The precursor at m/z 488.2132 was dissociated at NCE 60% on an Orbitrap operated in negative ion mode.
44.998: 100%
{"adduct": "[M+HCOO]-", "candidate_formulas": "C20H28F3N5O3 (+1.3 ppm), C14H30FN7O8 (+2.3 ppm), C23H27F2N5O2 (+3.9 ppm); 59 CHNOPSFCl formulas within 5 ppm", "formula": "C20H28F3N5O3", "fragments": "44.998 CHO2-", "rdbe": "8", "smiles": "Cc1nc(N2CCN(C(=O)C3CCCN3C(=O)OC(C)(C)C)CC2)cc(C(F)(F)F)n1"}
